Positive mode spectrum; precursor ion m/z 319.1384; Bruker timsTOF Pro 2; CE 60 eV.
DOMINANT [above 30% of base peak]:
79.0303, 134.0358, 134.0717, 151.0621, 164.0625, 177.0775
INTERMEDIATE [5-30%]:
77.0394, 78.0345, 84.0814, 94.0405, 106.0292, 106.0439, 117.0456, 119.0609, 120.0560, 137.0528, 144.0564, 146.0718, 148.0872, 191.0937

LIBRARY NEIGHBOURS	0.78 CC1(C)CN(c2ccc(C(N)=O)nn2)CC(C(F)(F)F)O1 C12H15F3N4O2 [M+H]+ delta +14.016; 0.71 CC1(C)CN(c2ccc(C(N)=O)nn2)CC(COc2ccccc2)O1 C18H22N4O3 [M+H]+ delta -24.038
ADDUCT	[M+H]+
FORMULA	C13H17F3N4O2
SMILES	CC1(C)CN(c2ccc(C(N)=O)nn2)CC(C)(C(F)(F)F)O1
NAME	6-[2,2,6-trimethyl-6-(trifluoromethyl)morpholin-4-yl]pyridazine-3-carboxamide
